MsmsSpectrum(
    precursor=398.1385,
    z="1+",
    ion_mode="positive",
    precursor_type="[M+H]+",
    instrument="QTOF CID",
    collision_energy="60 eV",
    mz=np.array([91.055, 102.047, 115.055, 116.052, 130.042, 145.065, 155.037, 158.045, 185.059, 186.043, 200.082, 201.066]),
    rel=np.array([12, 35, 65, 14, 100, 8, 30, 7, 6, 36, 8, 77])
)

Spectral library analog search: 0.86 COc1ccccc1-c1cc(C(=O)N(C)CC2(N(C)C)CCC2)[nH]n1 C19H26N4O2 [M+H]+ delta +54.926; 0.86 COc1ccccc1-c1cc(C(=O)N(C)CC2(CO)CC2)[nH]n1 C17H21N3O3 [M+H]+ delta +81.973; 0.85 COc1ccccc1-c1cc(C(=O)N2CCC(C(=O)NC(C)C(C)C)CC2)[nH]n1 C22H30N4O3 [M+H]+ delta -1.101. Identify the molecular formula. C20H20ClN5O2. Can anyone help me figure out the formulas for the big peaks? 201.066 C11H9N2O2+, 200.082 C11H10N3O+, 155.037 C7H8ClN2+, 91.055 C7H7+. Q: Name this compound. 1-(3-chloropyridin-2-yl)-4-[3-(2-methoxyphenyl)-1H-pyrazole-5-carbonyl]piperazine. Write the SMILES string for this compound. C(=O)(c1cc(-c2ccccc2OC)n[nH]1)N1CCN(c2ncccc2Cl)CC1.
